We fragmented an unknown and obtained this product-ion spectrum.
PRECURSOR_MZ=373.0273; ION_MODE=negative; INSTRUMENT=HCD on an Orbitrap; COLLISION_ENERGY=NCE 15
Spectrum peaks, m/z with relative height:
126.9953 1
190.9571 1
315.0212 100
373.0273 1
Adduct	[M-H]-
Formula	C14H15ClN2O6S
Smiles	CCc1onc(C)c1NS(=O)(=O)c1ccc(OCC(=O)O)c(Cl)c1
